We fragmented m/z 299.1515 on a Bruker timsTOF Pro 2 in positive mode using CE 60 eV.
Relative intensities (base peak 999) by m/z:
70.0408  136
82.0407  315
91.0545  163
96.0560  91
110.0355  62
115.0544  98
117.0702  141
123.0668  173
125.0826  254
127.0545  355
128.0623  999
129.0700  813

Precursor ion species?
[M+H]+
So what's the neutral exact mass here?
298.1430
Formula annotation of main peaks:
129.0700 C10H9+, 128.0623 C10H8+, 127.0545 C10H7+, 125.0826 C5H9N4+, 123.0668 C5H7N4+, 117.0702 C9H9+, 91.0545 C7H7+, 82.0407 C3H4N3+
m/z 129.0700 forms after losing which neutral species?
C6H10N4O2
Characteristic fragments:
91.0545 = benzyl/tropylium
Formula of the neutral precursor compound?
C16H18N4O2
Deduced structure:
c12ccccc1CCC(O)(C(=O)N1CCn3cnnc3C1)C2
